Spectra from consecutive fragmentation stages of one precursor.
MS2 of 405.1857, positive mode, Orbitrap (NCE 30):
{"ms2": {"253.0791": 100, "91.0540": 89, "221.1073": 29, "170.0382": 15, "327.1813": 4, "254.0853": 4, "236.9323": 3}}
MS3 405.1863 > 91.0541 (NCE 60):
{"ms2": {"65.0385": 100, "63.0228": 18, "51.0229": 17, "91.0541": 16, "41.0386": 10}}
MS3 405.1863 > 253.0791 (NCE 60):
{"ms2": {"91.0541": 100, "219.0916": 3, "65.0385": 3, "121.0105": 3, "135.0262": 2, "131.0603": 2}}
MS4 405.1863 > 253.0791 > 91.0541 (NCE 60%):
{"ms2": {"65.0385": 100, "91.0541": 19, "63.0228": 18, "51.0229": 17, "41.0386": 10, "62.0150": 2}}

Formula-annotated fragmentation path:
C22H25N6S+ -(C15H18N6S)-> C7H7+
C22H25N6S+ -(C7H12N4)-> C15H13N2S+ -(C8H6N2S)-> C7H7+
Question: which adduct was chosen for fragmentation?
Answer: [M+H]+
Question: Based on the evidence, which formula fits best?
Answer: C22H24N6S
Question: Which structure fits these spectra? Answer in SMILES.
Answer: c1ccc(Cn2c(CSc3nnnn3C3CCCCC3)nc3ccccc32)cc1
